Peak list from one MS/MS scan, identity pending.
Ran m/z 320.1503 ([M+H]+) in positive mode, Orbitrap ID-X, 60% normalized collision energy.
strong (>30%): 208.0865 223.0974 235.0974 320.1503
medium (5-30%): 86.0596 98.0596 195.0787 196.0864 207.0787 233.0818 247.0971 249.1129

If [M+H]+ is correct, the neutral compound is 320.1503 - 1.0073 = 319.1430 Da.
5 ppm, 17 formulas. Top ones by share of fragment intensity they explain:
C10H18F5N5O -0.4 ppm, 97%
C18H17N5O -0.9 ppm, 100%
C10H21N7O3S +1.1 ppm, 100%
C8H23FN5O5P +2.9 ppm, 92%
Rather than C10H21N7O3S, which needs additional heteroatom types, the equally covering C18H17N5O is selected (-0.9 ppm, RDBE 13).
Fragments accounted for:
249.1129 C15H13N4+, loss of C3H5NO
235.0974 C14H11N4+, loss of C4H7NO
233.0818 C14H9N4+, loss of morpholine (C4H9NO)
223.0974 C13H11N4+, loss of C5H7NO
208.0865 C13H10N3+, loss of C5H8N2O
207.0787 C13H9N3+, loss of C5H9N2O
86.0596 C4H8NO+, loss of C14H10N4
Which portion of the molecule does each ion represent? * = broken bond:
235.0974 *C=Nc1cc(C)c(C#N)c2nc3ccccc3n12
233.0818 *C=Nc1cc(C)c(C#N)c2nc3ccccc3n12
208.0865 *c1cc(C)c(C#N)c2nc3ccccc3n12
207.0787 *c1cc(C)c(C#N)c2nc3ccccc3n12
Structure: Cc1cc(N=CN2CCOCC2)n2c(nc3ccccc32)c1C#N (C18H17N5O).
